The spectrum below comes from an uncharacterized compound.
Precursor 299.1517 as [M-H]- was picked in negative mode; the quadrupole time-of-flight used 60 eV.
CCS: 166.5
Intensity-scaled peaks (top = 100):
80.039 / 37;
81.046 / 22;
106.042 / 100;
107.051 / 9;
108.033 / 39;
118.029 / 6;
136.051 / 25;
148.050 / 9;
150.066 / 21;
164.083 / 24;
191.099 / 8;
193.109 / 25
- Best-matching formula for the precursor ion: C16H19N4O2-
- Name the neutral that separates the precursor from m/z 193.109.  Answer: C7H6O
- Which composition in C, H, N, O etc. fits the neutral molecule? C16H20N4O2
- functional_groups: amide; phenol; tertiary amine; benzene ring; piperazine; pyrazole
- Record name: 3-{[4-(5-methyl-1H-pyrazole-4-carbonyl)piperazin-1-yl]methyl}phenol
- Structure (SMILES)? Cc1[nH]ncc1C(=O)N1CCN(Cc2cccc(O)c2)CC1
